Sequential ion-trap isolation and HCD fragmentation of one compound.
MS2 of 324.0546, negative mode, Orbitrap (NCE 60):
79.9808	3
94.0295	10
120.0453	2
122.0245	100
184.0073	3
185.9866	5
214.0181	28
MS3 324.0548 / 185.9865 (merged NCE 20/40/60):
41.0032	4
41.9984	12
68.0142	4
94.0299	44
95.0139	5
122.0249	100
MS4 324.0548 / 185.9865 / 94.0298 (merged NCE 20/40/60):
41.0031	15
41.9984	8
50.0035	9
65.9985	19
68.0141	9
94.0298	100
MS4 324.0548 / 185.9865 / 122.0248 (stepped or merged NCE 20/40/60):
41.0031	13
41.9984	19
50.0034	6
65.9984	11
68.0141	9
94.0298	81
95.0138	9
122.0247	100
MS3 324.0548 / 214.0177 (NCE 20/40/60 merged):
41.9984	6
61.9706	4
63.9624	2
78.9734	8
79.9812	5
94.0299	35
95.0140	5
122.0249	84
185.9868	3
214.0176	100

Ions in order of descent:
C14H14NO6S-, minus C8H10O2 gives C6H4NO4S-, minus CO3S gives C5H4NO-
C14H14NO6S-, minus C6H6O2 gives C8H8NO4S-
{"adduct": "[M-H]-", "formula": "C14H15NO6S", "smiles": "O=C(O)C1C=CC(NS(=O)(=O)c2ccc3c(c2)OCCO3)C1"}
